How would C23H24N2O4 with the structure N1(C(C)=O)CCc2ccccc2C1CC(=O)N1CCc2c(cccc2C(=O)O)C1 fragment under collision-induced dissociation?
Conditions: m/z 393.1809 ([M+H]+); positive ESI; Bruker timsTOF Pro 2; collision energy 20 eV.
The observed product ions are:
peak_mz|INTENSITY
132.0817|0.12
174.0921|1.00
216.1027|0.84
220.0976|0.11
393.1815|0.16
CCS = 195.7
